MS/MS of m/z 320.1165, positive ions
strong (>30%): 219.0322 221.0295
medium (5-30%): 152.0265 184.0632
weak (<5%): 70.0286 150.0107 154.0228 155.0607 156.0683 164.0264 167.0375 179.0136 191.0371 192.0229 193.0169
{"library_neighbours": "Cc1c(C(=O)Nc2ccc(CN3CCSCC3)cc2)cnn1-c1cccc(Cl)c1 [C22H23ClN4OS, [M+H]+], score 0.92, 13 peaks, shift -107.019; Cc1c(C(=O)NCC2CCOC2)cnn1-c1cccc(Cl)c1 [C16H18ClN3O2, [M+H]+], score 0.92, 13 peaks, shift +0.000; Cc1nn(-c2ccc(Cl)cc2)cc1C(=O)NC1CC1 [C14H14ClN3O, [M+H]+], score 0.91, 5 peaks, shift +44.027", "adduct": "[M+H]+", "formula": "C16H18ClN3O2", "fragments": "219.0322 C11H8ClN2O+, 191.0371 C10H8ClN2+, 156.0683 C10H8N2+", "smiles": "c1(-n2ncc(C(=O)N3CCOCC3C)c2C)ccc(Cl)cc1", "instrument": "Bruker timsTOF Pro 2", "collision_energy": "40 eV", "ccs": "178.0"}
